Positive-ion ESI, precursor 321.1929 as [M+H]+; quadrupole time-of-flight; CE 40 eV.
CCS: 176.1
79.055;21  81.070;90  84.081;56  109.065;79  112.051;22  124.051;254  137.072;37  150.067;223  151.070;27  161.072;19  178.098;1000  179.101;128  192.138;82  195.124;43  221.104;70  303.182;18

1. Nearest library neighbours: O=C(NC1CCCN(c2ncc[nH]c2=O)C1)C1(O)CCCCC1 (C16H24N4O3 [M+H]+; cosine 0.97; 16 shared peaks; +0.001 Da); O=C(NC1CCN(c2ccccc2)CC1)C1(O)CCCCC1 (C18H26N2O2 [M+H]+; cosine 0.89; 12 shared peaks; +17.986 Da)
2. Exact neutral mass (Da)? 320.1848
3. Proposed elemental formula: C16H24N4O3
4. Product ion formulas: 221.104 C10H13N4O2+; 192.138 C12H18NO+; 178.098 C9H12N3O+; 150.067 C7H8N3O+; 124.051 C5H6N3O+; 109.065 C7H9O+; 84.081 C5H10N+; 81.070 C6H9+
5. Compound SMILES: O=C(CC1(O)CCCC1)NC1CCCN(c2ncc[nH]c2=O)C1
